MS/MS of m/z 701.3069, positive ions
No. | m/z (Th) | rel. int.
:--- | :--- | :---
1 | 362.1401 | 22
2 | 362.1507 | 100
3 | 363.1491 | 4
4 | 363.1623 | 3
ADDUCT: [2M+Na]+
FORMULA: C19H21N3O3
INSTRUMENT: Bruker timsTOF Pro 2
COLLISION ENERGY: 40 eV
CCS: 246.1
